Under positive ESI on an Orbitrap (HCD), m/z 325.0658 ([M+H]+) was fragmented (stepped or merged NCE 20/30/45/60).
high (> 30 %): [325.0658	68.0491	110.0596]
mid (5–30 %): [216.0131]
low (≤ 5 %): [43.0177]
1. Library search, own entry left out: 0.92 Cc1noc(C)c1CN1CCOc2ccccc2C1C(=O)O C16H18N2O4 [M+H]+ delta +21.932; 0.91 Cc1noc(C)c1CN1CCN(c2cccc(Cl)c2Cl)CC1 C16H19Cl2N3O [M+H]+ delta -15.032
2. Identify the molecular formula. C13H17BrN4O
3. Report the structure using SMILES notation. Cc1noc(C)c1CN1CC(Cn2cc(Br)cn2)C1
